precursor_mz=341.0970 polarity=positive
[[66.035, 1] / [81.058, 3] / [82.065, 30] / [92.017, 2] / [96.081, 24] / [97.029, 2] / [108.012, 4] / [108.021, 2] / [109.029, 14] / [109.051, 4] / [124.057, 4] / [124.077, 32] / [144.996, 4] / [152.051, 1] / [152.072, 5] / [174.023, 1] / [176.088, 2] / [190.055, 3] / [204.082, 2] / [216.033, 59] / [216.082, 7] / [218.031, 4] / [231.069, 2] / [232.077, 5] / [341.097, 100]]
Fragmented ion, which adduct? [M+H]+. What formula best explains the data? C15H17FN2O4S. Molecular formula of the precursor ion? C15H18FN2O4S+. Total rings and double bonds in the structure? 8. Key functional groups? amide; sulfonamide; benzene ring; furan; aryl fluoride. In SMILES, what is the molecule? Cc1cc(NC(=O)c2cc(S(=O)(=O)N(C)C)oc2C)ccc1F. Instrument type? Bruker timsTOF Pro 2. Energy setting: stepped 20/40/60 eV. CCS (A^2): 185.4.
